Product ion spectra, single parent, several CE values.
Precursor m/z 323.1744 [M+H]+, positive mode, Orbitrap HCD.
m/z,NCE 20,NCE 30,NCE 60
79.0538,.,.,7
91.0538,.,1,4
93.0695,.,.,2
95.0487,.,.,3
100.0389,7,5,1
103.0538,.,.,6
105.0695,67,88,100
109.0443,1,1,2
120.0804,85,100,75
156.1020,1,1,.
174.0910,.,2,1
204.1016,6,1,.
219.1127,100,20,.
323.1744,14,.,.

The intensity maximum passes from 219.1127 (C12H15N2O2+) at low energy to 105.0695 (C8H9+) at high energy.
Q: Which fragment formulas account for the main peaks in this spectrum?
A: 219.1127 C12H15N2O2+; 120.0804 C8H10N+; 105.0695 C8H9+
Q: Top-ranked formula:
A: C20H22N2O2
Q: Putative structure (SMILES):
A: Cc1ccc(N2CC(C(=O)NC(C)c3ccccc3)CC2=O)cc1
